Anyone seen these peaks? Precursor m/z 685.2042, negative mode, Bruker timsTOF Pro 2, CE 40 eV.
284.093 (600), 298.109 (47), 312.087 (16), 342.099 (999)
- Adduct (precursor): [2M-H]-
- Which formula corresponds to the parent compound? C18H17NO6
- Translate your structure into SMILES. O=C(O)COc1ccc(CCNC(=O)c2cccc3c2OCO3)cc1
